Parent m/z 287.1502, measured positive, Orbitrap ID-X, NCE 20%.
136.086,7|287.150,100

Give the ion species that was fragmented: [M+H]+. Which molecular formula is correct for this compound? C15H18N4O2. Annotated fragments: 136.086 C7H10N3+. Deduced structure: O=C(COc1ccccc1)NC1CCc2nc(C)nn2C1.
